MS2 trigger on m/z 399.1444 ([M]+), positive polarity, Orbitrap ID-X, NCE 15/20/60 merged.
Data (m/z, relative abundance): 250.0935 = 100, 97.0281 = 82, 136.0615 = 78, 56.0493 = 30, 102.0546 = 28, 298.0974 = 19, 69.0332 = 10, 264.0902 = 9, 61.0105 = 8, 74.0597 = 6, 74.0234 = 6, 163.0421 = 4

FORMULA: C15H23N6O5S+
PRECURSOR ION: C15H23N6O5S+
SMILES: C1(O)C(O)C(C[S+](C)CCC(N)C(=O)O)OC1n1cnc2c(N)ncnc21
NAME: S-adenosyl-L-methionine
